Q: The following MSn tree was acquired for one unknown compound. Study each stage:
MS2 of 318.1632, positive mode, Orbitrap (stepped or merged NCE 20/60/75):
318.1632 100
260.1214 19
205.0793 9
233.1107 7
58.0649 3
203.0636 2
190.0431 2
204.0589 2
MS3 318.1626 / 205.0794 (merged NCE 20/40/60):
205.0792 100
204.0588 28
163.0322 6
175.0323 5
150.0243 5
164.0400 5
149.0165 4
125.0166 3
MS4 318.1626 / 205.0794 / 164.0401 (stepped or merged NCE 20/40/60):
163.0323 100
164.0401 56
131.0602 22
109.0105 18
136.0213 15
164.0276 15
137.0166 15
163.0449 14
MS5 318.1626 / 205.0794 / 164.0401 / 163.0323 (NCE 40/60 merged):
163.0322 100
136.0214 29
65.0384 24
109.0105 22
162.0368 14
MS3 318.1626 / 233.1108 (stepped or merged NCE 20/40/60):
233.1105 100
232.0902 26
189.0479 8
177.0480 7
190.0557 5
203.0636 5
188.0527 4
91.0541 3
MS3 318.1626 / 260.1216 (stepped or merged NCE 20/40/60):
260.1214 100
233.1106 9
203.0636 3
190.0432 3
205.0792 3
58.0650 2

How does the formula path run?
C17H24N3OS+, minus C6H11NO gives C11H13N2S+, minus C3H5 gives C8H8N2S+, minus H gives C8H7N2S+
C17H24N3OS+, minus C3H6O gives C14H18N3S+
ADDUCT: [M+H]+
FORMULA: C17H23N3OS
SMILES: CC1CN(c2ncnc3sc4c(c23)CCCCC4)CC(C)O1
